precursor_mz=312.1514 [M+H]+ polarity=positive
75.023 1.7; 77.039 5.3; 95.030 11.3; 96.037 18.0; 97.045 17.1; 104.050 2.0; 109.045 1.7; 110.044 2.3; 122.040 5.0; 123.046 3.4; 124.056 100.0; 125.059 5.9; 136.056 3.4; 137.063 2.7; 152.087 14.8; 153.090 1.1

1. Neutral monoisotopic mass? 311.1434
2. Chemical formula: C18H18FN3O
3. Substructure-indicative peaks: 77.039 = phenyl
4. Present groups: aniline nitrogen, benzene ring, aryl fluoride
5. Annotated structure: CCN(Cc1nnc(-c2ccccc2C)o1)c1ccc(F)cc1
6. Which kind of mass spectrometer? Bruker timsTOF Pro 2
7. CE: 60 eV
8. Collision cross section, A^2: 178.9
